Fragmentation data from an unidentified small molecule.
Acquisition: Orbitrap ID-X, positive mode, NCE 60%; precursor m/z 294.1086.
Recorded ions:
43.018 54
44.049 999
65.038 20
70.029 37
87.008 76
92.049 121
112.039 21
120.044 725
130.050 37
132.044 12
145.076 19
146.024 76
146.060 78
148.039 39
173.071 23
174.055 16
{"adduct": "[M+H]+", "neutral_mass": "293.1012", "precursor_ion": "C13H16N3O5+", "formula": "C13H15N3O5", "rdbe": "8", "groups": "carboxylic acid, amide, benzene ring", "name": "3-[[1-(2-carbamoylanilino)-1-oxopropan-2-yl]amino]-3-oxopropanoic acid", "smiles": "CC(NC(=O)CC(=O)O)C(=O)Nc1ccccc1C(N)=O", "reported_from": "Penicillium chrysogenum"}
